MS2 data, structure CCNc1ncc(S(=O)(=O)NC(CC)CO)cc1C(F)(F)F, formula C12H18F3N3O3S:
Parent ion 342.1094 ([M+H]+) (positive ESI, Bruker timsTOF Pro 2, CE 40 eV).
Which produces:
242.021 ... 1000
222.015 ... 897
270.053 ... 565
224.995 ... 256
205.059 ... 140
161.033 ... 139
207.075 ... 139
202.009 ... 132
